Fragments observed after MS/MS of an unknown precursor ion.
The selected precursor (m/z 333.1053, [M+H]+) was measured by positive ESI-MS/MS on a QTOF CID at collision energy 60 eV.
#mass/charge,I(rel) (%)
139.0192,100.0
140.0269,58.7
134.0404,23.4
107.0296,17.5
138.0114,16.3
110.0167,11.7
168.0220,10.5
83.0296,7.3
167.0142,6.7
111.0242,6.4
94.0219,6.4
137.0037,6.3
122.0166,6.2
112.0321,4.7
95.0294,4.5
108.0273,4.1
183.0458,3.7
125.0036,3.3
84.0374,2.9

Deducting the [M+H]+ adduct from the precursor gives 333.1053 - 1.0073 = 332.0980 Da.
Mass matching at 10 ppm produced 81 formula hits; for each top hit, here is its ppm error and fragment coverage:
C14H15F3N2O4 -1.1 ppm, 100%
C17H14F2N2O3 +2.3 ppm, 100%
C13H13FN8S +3.7 ppm, 100%
Explained-intensity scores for C17H14F2N2O3 and C14H15F3N2O4 are indistinguishable; the molecular formula is C17H14F2N2O3 (+2.3 ppm, RDBE 11).
Sub-formulas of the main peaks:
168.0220 C8H5FO3+, loss of C9H10FN2
140.0269 C7H5FO2+, loss of C10H10FN2O
139.0192 C7H4FO2+, loss of C10H11FN2O
138.0114 C7H3FO2+, loss of C10H12FN2O
134.0404 C8H5FN+, loss of C9H10FNO3
110.0167 C6H3FO+, loss of C11H12FN2O2
107.0296 C7H4F+, loss of C10H11FN2O3
Result: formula C17H14F2N2O3, SMILES COc1ccc(F)c(C(=O)NCc2cc(C#N)ccc2F)c1OC
